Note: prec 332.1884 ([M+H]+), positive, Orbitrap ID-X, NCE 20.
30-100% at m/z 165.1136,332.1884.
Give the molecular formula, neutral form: C17H22FN5O
Structural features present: amide; tertiary amine; benzene ring; pyrrolidine; aryl fluoride
Give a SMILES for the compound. Cc1nc(C2CCN(CC(=O)NCc3ccc(C)c(F)c3)C2)n[nH]1
